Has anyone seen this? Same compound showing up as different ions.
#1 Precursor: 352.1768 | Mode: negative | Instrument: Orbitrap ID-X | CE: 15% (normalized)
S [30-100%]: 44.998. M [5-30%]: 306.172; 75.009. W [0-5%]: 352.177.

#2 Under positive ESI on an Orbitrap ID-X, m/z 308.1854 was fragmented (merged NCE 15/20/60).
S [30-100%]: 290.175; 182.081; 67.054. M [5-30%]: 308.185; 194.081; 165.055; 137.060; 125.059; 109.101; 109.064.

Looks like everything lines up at 307.1786 from 352.1768 as [M+HCOO]-, 307.1781 from 308.1854 as [M+H]+ neutral.
{"formula": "C17H25NO4", "fragments": "from the [M+HCOO]- precursor, 306.172 C17H24NO4-", "smiles": "O(C)c1cccc(OCC(=O)NCC(O)C2CCCCC2)c1"}
